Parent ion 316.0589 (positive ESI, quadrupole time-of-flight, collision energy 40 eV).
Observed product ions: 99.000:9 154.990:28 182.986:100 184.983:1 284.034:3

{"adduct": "[M+H]+", "formula": "C13H14ClNO6", "smiles": "O1COc2cc(C(=O)N(CCOC)CC(=O)O)cc(Cl)c21"}
